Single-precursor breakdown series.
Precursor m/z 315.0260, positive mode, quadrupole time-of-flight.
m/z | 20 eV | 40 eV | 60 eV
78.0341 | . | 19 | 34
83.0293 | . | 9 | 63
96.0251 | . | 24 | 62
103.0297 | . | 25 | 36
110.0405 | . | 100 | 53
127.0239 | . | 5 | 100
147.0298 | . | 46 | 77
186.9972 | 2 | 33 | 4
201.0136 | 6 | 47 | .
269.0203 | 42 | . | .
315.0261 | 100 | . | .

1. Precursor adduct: [M+H]+
2. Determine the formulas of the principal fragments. 269.0203 C8H8F3N2O3S+; 186.9972 C6H4FN2O2S+; 110.0405 C6H5FN+; 78.0341 C5H4N+
3. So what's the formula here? C9H9F3N2O5S
4. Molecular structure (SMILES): OC(=O)C(O)CNS(=O)(=O)c1cccnc1C(F)(F)F
